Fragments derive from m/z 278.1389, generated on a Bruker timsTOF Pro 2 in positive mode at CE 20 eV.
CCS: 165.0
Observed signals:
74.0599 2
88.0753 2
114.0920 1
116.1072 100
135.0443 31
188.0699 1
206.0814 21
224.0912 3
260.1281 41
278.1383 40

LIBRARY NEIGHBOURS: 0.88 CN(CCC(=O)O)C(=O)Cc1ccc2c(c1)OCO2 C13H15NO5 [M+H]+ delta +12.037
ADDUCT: [M+H]+
FORMULA: C15H19NO4
NEUTRAL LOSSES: H2O (water) to 260.1281
SMILES: C1COCCN(C(=O)Cc2cccc(C(=O)O)c2)C1C
